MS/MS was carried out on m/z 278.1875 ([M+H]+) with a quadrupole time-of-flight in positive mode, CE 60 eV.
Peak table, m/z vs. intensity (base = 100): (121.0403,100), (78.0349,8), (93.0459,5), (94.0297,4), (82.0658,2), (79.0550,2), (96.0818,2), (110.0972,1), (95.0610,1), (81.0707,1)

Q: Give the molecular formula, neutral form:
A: C15H23N3O2
Q: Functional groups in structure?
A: methoxy; urea; pyridine; pyrrolidine
Q: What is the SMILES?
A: CCCC1(COC)CCCN1C(=O)Nc1cccnc1
